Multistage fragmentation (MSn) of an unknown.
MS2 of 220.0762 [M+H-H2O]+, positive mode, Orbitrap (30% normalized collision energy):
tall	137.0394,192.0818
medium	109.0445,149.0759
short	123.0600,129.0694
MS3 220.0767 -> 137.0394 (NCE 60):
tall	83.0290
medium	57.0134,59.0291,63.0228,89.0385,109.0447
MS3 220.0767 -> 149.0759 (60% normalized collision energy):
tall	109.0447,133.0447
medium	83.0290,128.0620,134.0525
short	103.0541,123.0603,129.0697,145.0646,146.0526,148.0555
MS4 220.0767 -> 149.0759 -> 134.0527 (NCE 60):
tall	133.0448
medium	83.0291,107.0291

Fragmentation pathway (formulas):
C12H11FNO2+ -(C4H5NO)-> C8H6FO+
Formula: C12H12FNO3
Smiles: Cc1ccc(F)c(C(=O)NC2(C(=O)O)CC2)c1
